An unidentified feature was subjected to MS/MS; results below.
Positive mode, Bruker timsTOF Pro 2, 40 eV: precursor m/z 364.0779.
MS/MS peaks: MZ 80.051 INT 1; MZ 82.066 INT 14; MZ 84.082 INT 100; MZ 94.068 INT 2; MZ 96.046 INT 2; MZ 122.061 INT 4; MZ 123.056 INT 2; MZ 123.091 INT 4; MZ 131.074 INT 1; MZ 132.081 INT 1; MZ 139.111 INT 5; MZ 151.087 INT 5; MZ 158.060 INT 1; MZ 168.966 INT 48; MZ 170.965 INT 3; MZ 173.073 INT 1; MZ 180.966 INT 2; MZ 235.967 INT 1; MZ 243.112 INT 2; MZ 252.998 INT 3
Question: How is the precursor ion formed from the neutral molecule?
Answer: [M+H]+
Question: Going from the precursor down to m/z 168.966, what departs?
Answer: C8H13N5O
Question: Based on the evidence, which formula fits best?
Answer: C15H18BrN5O
Question: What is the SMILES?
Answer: O=C(NCc1ccccc1Br)c1cn(C2CCNCC2)nn1
